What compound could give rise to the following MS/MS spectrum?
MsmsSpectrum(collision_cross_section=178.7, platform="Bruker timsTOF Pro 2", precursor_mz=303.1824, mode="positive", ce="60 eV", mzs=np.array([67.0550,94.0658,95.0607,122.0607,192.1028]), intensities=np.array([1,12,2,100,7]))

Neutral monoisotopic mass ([M+H]+): 303.1824 - 1.0073 = 302.1751 Da
Mass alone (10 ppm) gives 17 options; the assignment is C16H22N4O2, error +2.8 ppm, RDBE 8.
Interpretation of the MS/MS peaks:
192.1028 C11H14NO2+, loss of C5H9N3
122.0607 C7H8NO+, loss of C9H15N3O
94.0658 C6H8N+, loss of C10H15N3O2
The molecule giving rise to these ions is Cc1cc(C(=O)NCc2nccn2C)c(C)n1C1CCOC1 (C16H22N4O2).
